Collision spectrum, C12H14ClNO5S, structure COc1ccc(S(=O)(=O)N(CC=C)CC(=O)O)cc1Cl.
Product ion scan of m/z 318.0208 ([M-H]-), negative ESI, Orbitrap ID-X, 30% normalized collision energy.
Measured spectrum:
64.9697 2
111.0003 7
141.0108 7
204.9724 100
260.0148 8
